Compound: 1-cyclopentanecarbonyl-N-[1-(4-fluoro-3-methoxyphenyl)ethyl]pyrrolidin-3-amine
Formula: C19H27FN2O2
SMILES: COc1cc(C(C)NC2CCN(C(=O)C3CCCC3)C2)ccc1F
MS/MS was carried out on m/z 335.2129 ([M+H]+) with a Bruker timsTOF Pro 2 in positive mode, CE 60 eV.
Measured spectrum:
S [>30%]	153.070 [C9H10FO+]; 138.048 [C8H7FO+]; 121.046 [C8H6F+]; 110.051 [C7H7F+]; 103.055
M [5-30%]	125.042 [C7H6FO+]; 109.046 [C7H6F+]; 97.046 [C6H6F+]
